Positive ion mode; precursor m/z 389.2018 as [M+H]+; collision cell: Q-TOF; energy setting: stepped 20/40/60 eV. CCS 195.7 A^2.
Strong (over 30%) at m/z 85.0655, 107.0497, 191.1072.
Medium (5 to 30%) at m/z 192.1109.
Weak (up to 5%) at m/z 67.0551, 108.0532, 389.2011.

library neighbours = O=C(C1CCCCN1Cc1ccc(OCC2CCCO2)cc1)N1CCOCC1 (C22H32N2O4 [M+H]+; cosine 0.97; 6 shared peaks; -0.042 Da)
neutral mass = 388.1933
formula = C20H28N4O2S
smiles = Cc1nsc(N2CCCN(Cc3ccc(OCC4CCCO4)cc3)CC2)n1
